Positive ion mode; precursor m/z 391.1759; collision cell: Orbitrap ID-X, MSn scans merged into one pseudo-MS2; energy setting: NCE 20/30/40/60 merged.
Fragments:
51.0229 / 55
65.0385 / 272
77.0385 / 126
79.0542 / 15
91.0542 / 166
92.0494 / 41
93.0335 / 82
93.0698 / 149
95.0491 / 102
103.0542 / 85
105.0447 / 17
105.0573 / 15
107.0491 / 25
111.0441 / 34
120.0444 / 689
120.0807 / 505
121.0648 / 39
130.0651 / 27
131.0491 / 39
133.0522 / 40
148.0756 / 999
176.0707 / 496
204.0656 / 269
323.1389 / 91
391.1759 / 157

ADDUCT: [M+H]+
FORMULA: C22H22N4O3
GROUPS: amide; lactam; benzene ring; imidazole
SMILES: CC1Oc2ccccc2N(CC(=O)NCc2ccccc2Cn2ccnc2)C1=O
